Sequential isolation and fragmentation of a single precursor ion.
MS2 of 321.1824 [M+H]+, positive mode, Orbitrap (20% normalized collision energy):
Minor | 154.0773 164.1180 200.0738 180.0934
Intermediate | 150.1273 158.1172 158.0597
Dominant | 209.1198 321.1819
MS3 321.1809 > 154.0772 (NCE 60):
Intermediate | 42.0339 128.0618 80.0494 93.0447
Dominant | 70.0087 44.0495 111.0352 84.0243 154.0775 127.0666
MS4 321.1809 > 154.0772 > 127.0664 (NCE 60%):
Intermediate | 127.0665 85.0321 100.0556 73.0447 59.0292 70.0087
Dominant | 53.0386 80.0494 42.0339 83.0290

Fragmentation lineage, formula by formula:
C15H22FN6O+ -(C8H13N3O)-> C7H9FN3+ -(CHN)-> C6H8FN2+
FORMULA	C15H21FN6O
SMILES	Cc1ncnc(N2CCN(Cc3nc(C(C)C)no3)CC2)c1F
